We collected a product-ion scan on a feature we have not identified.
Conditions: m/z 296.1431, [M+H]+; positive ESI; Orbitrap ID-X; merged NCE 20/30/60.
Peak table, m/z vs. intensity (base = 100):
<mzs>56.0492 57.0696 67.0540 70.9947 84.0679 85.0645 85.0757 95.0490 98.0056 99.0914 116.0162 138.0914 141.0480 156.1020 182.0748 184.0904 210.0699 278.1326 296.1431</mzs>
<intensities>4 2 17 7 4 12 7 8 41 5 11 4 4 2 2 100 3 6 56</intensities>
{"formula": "C14H21N3O2S", "smiles": "O=C(N1CCN(Cc2cscn2)CC1)C1(O)CCCC1"}
